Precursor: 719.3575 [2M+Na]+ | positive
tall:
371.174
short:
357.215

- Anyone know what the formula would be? C22H24N2O2
- Instrument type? Bruker timsTOF Pro 2
- CE: 20/40/60 eV combined
- CCS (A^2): 257.5
